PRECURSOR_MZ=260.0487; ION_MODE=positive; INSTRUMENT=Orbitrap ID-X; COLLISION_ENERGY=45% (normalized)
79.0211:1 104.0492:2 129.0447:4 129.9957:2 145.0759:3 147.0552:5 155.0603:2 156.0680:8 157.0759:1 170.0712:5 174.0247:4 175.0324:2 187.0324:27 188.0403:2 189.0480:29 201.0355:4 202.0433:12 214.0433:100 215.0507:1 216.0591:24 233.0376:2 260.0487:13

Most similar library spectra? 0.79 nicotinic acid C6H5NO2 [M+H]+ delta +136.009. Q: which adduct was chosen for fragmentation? [M+H]+. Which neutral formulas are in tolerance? C12H9N3O2S (-0.5 ppm), C6H8F3N3O5 (-0.7 ppm), C9H13ClF3NS (+1.9 ppm), C9H10FN3O3S (-4.9 ppm); 16 CHNOPSFCl formulas within 5 ppm. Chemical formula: C12H9N3O2S. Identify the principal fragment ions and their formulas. 216.0591 C11H10N3S+, 214.0433 C11H8N3S+, 202.0433 C10H8N3S+. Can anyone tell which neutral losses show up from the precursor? CO2 (carbon dioxide) to 216.0591; CH2O2 (formic acid (or H2O + CO)) to 214.0433. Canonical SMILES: O=C([O-])C[n+]1c(-c2cscn2)[nH]c2ccccc21.
